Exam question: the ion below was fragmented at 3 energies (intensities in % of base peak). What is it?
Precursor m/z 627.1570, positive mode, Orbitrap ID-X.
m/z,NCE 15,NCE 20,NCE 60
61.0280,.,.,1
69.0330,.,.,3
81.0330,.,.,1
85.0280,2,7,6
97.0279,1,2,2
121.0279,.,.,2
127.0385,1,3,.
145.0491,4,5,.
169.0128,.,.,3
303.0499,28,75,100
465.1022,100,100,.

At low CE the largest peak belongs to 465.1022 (C21H21O12+); by high CE, 303.0499 (C15H11O7+) is largest.
Which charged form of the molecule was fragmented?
[M+H]+
Which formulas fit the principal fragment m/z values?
465.1022 C21H21O12+, 303.0499 C15H11O7+
What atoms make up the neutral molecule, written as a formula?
C27H30O17
NPClassifier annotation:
Shikimates and Phenylpropanoids; Flavonoids; Flavonols
Molecular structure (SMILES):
O=c1c(OC2OC(CO)C(O)C(O)C2O)c(-c2ccc(O)cc2)oc2c(OC3OC(CO)C(O)C(O)C3O)c(O)cc(O)c12
Compound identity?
Linocinamarin
Known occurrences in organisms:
Rhodiola rosea
